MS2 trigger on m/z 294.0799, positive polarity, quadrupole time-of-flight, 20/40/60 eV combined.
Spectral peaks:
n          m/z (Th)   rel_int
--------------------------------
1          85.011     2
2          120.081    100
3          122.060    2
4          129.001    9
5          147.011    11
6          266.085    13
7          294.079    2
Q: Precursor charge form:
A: [M+H-CH3OH]+
Q: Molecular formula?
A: C15H19NO5S
Q: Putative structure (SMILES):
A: COC(=O)C(c1ccccc1)N(C)C(=O)C1CCS(=O)(=O)C1
